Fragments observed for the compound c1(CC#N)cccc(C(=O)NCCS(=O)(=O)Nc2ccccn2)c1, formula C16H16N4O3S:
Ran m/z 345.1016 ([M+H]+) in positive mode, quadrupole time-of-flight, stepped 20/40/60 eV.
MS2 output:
strong (>30%): 95.0608 [C5H7N2+] 116.0499 [C8H6N+] 144.0449 [C9H6NO+] 187.0871 [C11H11N2O+]
medium (5-30%): 78.0342 [C5H4N+] 89.0389 [C7H5+] 251.0491 [C11H11N2O3S+] 345.1019 [C16H17N4O3S+]
weak (<5%): 94.0525 [C5H6N2+] 185.0384
Ion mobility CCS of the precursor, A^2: 176.5
